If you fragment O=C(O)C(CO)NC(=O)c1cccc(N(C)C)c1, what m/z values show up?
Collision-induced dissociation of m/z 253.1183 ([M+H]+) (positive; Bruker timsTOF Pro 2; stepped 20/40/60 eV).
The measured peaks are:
strong (>30%): 106.0655 [C7H8N+] 134.0602 [C8H8NO+] 148.0760 [C9H10NO+] 253.1185 [C12H17N2O4+]
medium (5-30%): 77.0390 [C6H5+] 79.0546 [C6H7+] 120.0811 [C8H10N+] 150.0791 [C8H10N2O+] 191.1183 [C11H15N2O+] 207.1133 [C11H15N2O2+] 238.0951 [C11H14N2O4+]
